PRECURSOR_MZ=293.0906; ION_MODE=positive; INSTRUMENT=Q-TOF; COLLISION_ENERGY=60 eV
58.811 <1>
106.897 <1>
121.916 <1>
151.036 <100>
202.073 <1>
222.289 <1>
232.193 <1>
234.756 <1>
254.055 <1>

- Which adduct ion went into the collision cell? [M+H-NH3]+
- Deduce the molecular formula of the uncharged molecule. C15H14F3N3O
- Which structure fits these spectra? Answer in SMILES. NC1(c2noc(C=Cc3cccc(C(F)(F)F)c3)n2)CCC1
